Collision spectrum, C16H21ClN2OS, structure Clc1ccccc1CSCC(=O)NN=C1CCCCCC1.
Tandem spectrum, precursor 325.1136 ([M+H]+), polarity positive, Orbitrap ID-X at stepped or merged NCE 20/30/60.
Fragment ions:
m/z | intensità
:-: | :-:
55.054 | 3
67.054 | 3
69.069 | 9
83.085 | 2
91.054 | 4
93.069 | 6
110.096 | 26
125.015 | 100
127.122 | 45
167.118 | 3
171.003 | 4
325.113 | 77
